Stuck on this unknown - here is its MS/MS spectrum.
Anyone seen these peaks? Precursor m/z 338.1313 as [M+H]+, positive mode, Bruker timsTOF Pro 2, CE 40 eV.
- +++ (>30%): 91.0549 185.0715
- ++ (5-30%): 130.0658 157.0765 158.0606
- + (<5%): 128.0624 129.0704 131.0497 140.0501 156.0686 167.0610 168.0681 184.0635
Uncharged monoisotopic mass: 337.1227
Report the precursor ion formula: C19H17FN3O2+
What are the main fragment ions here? 185.0715 C11H9N2O+, 157.0765 C10H9N2+
Can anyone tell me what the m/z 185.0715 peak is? C11H9N2O+
Neutral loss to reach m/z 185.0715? C8H8FNO
Formula: C19H16FN3O2
Unsaturation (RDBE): 13
Anyone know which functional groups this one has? amide, benzene ring, pyrazole, aryl fluoride
What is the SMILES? O=C(c1ccn(Cc2ccccc2)n1)N1CCOc2ccc(F)cc21
